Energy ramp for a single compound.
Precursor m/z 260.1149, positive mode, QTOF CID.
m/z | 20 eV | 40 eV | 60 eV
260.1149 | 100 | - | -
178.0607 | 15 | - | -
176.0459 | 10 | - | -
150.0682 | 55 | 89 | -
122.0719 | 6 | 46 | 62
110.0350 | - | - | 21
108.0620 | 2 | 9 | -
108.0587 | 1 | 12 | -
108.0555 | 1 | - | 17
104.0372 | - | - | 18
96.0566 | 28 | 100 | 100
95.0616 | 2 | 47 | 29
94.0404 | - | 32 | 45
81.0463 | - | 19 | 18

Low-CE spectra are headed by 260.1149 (C12H14N5O2+); high-CE spectra are headed by 96.0566 (C4H6N3+).
Adduct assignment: [M+H]+
What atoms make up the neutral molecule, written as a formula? C12H13N5O2
Structure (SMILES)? n1c(C2CC2)noc1C1CC(=O)N(c2cn[nH]c2)C1
